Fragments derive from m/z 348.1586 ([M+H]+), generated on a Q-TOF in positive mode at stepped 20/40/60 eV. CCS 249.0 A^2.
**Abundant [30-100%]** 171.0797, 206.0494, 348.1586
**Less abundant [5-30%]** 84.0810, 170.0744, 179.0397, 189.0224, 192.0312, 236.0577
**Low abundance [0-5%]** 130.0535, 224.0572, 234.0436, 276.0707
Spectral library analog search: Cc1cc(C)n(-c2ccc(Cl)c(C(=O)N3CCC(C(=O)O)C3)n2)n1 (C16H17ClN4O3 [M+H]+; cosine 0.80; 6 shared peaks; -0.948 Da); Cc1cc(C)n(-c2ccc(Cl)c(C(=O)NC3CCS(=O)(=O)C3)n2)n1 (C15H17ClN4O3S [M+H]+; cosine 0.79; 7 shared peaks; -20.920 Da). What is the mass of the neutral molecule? 347.1513. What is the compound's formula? C17H22ClN5O. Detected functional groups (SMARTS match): amide; secondary amine; pyridine; pyrrolidine; pyrazole; aryl chloride. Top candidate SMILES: CNCC1CCN(C(=O)c2nc(-n3nc(C)cc3C)ccc2Cl)C1.
